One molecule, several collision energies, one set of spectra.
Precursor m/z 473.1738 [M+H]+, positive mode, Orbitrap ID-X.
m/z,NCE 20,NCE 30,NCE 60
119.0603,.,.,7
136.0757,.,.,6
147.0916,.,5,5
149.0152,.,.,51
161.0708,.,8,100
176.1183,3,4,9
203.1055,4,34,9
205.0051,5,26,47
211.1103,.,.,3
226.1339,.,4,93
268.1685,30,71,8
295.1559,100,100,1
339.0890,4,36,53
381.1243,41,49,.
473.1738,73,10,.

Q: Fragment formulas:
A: 381.1243 C21H20ClN3O2+; 339.0890 C19H16ClN2O2+; 295.1559 C17H19N4O+; 226.1339 C14H16N3+; 205.0051 C11H6ClO2+; 149.0152 C9H6Cl+
Q: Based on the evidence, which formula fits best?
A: C27H25ClN4O2
Q: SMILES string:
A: O=C(c1ccc(-c2ccc(Cl)cc2)o1)N(Cc1ccccn1)c1ccc(N2CCNCC2)cc1
Q: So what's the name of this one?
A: MK2-IN-1
